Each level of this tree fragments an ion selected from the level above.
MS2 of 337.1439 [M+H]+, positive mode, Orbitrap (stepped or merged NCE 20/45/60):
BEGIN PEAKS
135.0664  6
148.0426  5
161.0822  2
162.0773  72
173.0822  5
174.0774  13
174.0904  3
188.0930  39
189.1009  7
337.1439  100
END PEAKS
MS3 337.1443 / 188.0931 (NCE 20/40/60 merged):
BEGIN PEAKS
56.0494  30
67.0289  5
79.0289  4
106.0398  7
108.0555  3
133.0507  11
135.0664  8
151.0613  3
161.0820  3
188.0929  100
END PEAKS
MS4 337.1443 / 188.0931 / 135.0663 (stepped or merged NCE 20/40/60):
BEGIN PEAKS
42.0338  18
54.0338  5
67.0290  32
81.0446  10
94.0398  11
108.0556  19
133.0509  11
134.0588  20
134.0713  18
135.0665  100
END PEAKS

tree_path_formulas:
C14H21N6O2S+, minus C5H11NO2S gives C9H10N5+, minus C3H3N gives C6H7N4+
FORMULA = C14H20N6O2S
SMILES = CN(CC1CN(c2ncnc3ncn(C)c23)C1)S(=O)(=O)C1CC1
